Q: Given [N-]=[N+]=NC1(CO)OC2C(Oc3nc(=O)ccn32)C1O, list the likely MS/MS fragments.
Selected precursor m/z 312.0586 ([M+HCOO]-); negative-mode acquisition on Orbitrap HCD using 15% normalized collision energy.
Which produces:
+++ >30%: 153.030 [C6H5N2O3-]; 181.025 [C7H5N2O4-]
++ 5-30%: 111.020 [C4H3N2O2-]; 125.035 [C5H5N2O2-]; 266.052 [C9H8N5O5-]
+ <5%: 180.030 [C8H6NO4-]
